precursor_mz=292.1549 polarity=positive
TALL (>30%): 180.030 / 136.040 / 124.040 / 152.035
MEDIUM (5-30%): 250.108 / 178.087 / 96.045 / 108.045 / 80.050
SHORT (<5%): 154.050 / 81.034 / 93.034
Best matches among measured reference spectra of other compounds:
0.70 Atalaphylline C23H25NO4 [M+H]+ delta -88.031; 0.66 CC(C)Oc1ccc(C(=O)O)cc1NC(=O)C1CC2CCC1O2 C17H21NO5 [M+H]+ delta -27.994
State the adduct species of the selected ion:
[M+H]+
Exact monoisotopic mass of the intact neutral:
291.1471
Top-ranked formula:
C16H21NO4
Assigned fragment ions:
250.108 C13H16NO4+, 180.030 C8H6NO4+, 178.087 C10H12NO2+, 152.035 C7H6NO3+, 136.040 C7H6NO2+, 124.040 C6H6NO2+, 108.045 C6H6NO+, 96.045 C5H6NO+
Report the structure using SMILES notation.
CC(C)Oc1ccc(C(=O)O)cc1NC(=O)C(C)C1CC1
Identity:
3-(2-cyclopropylpropanamido)-4-(propan-2-yloxy)benzoic acid
Which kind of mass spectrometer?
Bruker timsTOF Pro 2
Energy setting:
20/40/60 eV combined
Collision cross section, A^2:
248.9
